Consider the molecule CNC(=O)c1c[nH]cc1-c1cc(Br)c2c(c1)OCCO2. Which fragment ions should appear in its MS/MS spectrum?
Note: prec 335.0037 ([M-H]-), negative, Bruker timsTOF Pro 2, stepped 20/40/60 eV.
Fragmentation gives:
>30%:
78.919 [Br-] / 306.972 [C12H8BrN2O3-] / 335.003 [C14H12BrN2O3-]
5-30%:
171.055 / 184.026 / 199.053 / 227.046 [C12H7N2O3-]
<5%:
140.038 / 170.048 / 183.059
Ion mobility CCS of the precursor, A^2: 171.6
